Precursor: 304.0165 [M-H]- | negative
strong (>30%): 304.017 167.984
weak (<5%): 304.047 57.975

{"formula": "C11H7F4N3OS", "fragments": "167.984 C3HF3N3S-", "groups": "amide, benzene ring, trifluoromethyl, aryl fluoride", "smiles": "O=C(Cc1ccc(F)cc1)Nc1nnc(C(F)(F)F)s1", "instrument": "Orbitrap ID-X", "collision_energy": "NCE 20"}
